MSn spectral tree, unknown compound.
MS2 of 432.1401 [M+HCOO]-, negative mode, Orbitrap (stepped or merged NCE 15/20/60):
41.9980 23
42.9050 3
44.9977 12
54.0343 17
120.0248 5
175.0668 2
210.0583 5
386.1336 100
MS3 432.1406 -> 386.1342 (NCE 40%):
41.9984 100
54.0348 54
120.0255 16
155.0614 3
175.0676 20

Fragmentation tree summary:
C21H23FN3O4S- -(CH2O2)-> C20H21FN3O2S-
{"formula": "C20H22FN3O2S", "smiles": "Cn1nc(-c2ccc(F)cc2)cc1C(=O)NCCC(CCO)c1cccs1"}
